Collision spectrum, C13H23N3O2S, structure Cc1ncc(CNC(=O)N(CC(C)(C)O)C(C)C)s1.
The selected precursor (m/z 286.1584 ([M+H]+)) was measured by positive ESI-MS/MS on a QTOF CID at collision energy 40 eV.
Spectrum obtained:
**tall, >30%** 155.0283
**medium, 5-30%** 112.0222 72.0811 113.0298 114.1285 98.0609 157.0243 100.0222
**short, <5%** 116.0711 70.9950
CCS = 171.4
